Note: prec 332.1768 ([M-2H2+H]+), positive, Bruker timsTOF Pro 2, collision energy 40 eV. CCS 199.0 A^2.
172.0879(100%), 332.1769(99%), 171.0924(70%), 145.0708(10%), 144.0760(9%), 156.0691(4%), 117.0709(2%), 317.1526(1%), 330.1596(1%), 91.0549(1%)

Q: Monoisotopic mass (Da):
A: 335.1998
Q: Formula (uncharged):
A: C21H25N3O
Q: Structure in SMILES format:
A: CCN(CC(=O)NCCc1ccccc1)C(C)c1ccc(C#N)cc1
